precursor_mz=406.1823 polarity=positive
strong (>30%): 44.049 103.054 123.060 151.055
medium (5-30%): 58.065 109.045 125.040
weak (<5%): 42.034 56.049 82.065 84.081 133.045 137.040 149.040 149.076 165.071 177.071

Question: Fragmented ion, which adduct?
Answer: [M+H]+
Question: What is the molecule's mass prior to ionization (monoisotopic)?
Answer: 405.1752
Question: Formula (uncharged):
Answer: C22H25F2NO4
Question: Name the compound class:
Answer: Organoheterocyclic compounds > Benzopyrans > 1-benzopyrans
Question: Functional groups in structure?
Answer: alcohol, secondary amine, benzene ring, aryl fluoride
Question: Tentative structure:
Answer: OC(CNCC(O)C1CCc2cc(F)ccc2O1)C1CCc2cc(F)ccc2O1
Question: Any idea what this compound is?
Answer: Levonebivolol
Question: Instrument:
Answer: Orbitrap ID-X
Question: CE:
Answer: NCE 60%
